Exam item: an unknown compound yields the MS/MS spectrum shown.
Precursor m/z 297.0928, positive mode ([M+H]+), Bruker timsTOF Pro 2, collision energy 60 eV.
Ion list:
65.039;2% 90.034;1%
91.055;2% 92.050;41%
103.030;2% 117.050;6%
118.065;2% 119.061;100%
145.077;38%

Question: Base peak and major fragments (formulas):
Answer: 145.077 C9H9N2+; 119.061 C7H7N2+
Question: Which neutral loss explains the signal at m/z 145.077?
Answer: C5H4N4S
Question: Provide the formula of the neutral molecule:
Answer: C14H12N6S
Question: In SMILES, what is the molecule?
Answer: Cc1ccc2nc(CSc3ncc(C#N)c(N)n3)cn2c1
